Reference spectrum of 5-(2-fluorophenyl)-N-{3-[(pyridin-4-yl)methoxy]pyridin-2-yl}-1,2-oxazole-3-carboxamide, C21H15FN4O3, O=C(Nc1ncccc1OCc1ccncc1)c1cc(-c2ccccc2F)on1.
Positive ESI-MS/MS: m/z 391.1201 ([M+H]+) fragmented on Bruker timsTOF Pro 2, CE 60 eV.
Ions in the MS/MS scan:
190.030 207
176.046 27
137.035 245
136.027 35
134.040 99
123.024 330
107.029 34
94.029 140
93.057 999
92.050 275
67.041 31
65.038 35
